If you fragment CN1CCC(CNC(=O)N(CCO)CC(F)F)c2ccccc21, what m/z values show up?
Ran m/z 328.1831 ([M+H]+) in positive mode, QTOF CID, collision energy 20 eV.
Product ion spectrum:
> 30 %: 203.119
5–30 %: 328.184	160.113	126.073
